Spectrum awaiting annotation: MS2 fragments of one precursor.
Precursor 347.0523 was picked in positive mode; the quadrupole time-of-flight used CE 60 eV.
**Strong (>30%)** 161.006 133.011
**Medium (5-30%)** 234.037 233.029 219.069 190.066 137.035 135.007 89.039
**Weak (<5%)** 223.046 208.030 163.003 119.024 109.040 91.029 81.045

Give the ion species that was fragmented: [M+H]+
From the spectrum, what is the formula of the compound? C16H14N2O3S2
SMILES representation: CNS(=O)(=O)c1cccc(NC(=O)c2ccc3sccc3c2)c1
